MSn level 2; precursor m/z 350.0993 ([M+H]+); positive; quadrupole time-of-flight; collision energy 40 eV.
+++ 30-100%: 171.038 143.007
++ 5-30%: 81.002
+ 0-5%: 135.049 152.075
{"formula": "C15H21ClFNO3S", "groups": "amide; benzene ring; aryl fluoride; aryl chloride", "smiles": "CC(CCS(C)(=O)=O)NC(=O)C(C)(C)c1ccc(Cl)cc1F"}
